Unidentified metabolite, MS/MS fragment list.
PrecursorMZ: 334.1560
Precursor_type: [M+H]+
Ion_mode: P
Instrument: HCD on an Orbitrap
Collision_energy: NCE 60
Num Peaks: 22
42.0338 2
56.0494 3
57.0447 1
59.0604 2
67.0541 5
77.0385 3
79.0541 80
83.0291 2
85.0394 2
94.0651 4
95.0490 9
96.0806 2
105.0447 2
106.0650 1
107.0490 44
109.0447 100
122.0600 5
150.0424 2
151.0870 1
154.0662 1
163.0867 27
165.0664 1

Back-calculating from [M+H]+, 334.1560 - 1.0073 yields a neutral mass of 333.1487 Da.
How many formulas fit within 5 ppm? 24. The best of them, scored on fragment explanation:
C17H20FN3O3 -0.4 ppm, 100%
C12H21ClFN7O +2.1 ppm, 100%
C14H21F2N3O4 -3.9 ppm, 100%
C10H17F2N9O2 +4.2 ppm, 100%
Spectrum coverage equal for C17H20FN3O3 and C14H21F2N3O4. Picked C17H20FN3O3, -0.4 ppm, RDBE 9.
Fragment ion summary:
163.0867 C9H11N2O+, loss of C8H10FNO2
122.0600 C7H8NO+, loss of C10H13FN2O2
109.0447 C7H6F+, loss of C10H15N3O3; fluorobenzyl
95.0490 C6H7O+, loss of C11H14FN3O2
94.0651 C6H8N+, loss of C11H13FN2O3
79.0541 C6H7+, loss of C11H14FN3O3
67.0541 C5H7+, loss of C12H14FN3O3
Give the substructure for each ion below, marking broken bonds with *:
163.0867 *CC1CC(c2nc(C)no2)CC1*
109.0447 *Cc1ccc(F)cc1
95.0490 *CC1CC(*)CC1O
79.0541 *c1ccc(*)cc1
Correct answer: Fc1ccc(CC(=O)NCC2CC(c3nc(C)no3)CC2O)cc1 with formula C17H20FN3O3
